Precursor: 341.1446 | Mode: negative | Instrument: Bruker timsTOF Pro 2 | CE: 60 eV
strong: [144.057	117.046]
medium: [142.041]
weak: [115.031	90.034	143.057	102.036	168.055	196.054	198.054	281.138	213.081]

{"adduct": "[M-H]-", "formula": "C18H22N4OS", "smiles": "Nc1c(C(=O)N2CCSC3(CCCCC3)C2)nnc2ccccc12"}
